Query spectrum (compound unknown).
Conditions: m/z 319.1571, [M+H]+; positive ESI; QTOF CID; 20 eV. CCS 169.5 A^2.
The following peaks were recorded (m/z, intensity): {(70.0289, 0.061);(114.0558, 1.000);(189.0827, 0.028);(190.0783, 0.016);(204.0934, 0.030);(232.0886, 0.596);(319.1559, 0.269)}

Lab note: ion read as [M+H]+, so M = 319.1571 - 1.0073 = 318.1498 Da.
37 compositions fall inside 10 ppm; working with C16H19FN4O2 (+1.9 ppm; RDBE 9).
Key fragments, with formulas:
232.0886 C12H11FN3O+, loss of morpholine (C4H9NO)
204.0934 C11H11FN3+, loss of C5H9NO2
114.0558 C5H8NO2+, loss of C11H12FN3
70.0289 C3H4NO+, loss of C13H16FN3O
The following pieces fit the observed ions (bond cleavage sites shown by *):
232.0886 *C(=O)N1CCN(c2cccc(F)c2C#N)CC1
204.0934 *N1CCN(c2cccc(F)c2C#N)CC1
114.0558 *C(=O)N1CCOCC1
Spectrum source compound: N#Cc1c(F)cccc1N1CCN(C(=O)N2CCOCC2)CC1, C16H19FN4O2.
